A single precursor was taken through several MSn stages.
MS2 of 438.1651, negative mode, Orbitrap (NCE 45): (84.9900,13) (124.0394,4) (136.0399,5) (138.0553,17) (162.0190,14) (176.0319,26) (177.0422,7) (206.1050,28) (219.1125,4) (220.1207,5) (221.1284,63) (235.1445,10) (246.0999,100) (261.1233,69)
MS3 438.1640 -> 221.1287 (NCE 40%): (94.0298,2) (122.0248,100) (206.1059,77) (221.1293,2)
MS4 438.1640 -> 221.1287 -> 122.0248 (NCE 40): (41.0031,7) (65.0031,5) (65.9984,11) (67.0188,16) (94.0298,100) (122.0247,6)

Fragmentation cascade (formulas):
C21H23F3N3O4- -(C9H6F3NO2)-> C12H17N2O2- -(C6H13N)-> C6H4NO2-
ADDUCT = [M-H]-
FORMULA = C21H24F3N3O4
SMILES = COc1cn(CC(=O)Nc2ccc(OC(F)(F)F)cc2)c(CN2CCCCC2)cc1=O
